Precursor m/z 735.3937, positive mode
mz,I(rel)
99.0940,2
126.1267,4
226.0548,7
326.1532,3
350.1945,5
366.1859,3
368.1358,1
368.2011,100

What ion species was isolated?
[2M+H]+
Which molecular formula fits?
C18H29N3O3S
IHD?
6
Identify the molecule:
4-(ethanesulfonamidomethyl)-N-[4-methyl-1-(propan-2-yl)pyrrolidin-3-yl]benzamide
Suggested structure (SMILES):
CC1CN(C(C)C)CC1NC(=O)c1ccc(CNS(=O)(=O)CC)cc1
Which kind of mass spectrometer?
Bruker timsTOF Pro 2
Collision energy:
60 eV
Collision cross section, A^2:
267.2
